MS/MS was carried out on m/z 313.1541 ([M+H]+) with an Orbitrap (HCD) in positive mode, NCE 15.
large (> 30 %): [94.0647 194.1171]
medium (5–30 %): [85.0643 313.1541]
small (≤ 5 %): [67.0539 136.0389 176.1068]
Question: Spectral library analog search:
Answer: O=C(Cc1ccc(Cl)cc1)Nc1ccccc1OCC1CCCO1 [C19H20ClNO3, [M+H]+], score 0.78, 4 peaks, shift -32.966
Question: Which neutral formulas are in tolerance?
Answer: C16H22F2N2S (-1.1 ppm), C18H20N2O3 (-1.8 ppm), C13H20F4N2O2 (+2.3 ppm), C11H20N8OS (-4.0 ppm); 19 CHNOPSFCl formulas within 5 ppm
Question: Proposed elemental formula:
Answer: C18H20N2O3
Question: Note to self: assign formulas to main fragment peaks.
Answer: 194.1171 C11H16NO2+, 94.0647 C6H8N+, 85.0643 C5H9O+
Question: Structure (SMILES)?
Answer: O=C(Nc1ccccc1)Nc1ccccc1OCC1CCCO1
